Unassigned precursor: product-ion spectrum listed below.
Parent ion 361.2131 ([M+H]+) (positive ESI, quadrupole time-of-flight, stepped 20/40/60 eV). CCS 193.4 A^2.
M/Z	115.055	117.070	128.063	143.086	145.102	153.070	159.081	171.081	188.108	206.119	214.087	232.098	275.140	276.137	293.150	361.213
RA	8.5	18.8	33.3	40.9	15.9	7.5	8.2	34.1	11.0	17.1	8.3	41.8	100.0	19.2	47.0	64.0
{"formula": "C20H28N2O4", "smiles": "O=C(O)c1ccccc1C1CCN(C(=O)NCCOC2CCCC2)CC1"}
